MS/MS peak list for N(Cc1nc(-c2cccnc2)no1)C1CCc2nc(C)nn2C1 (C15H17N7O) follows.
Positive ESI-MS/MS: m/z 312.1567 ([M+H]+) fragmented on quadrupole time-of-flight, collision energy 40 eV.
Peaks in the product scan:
             Ion m/z  RelativeIntensity %           annotation
             120.056                  100              C6H6N3+
             136.088                   96             C7H10N3+
             165.114                   48             C8H13N4+
             110.072                   13              C5H8N3+
              68.050                    7               C4H6N+
             134.072                    7              C7H8N3+
              93.045                    4              C5H5N2+
              78.034                    4               C5H4N+
             105.045                    4              C6H5N2+
